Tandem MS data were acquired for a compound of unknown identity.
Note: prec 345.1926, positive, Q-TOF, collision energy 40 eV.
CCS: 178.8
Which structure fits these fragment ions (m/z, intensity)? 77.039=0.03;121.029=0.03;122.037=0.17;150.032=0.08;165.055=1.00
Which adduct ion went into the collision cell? [M+H]+. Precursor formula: C18H25N4O3+. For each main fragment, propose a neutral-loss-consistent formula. 165.055 C9H9O3+; 121.029 C7H5O2+. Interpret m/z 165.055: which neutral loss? C9H16N4. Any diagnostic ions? 77.039 = phenyl. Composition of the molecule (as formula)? C18H24N4O3. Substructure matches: amide; methoxy; benzene ring; piperidine. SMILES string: CCn1cnnc1C1CCN(C(=O)c2cccc(OC)c2OC)CC1.
